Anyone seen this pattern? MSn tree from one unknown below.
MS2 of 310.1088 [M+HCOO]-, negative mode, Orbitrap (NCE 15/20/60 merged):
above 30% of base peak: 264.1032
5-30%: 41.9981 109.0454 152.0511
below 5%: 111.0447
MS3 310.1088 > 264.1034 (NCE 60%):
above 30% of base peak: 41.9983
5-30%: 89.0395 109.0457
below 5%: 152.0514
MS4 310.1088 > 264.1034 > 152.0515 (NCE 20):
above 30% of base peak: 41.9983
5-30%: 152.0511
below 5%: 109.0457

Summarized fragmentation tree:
C15H17FNO5- -(CH2O2)-> C14H15FNO3- -(C6H8O2)-> C8H7FNO-
Formula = C14H16FNO3
Smiles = Cc1ccc(F)cc1C(=O)NC1CCC(C(=O)O)C1
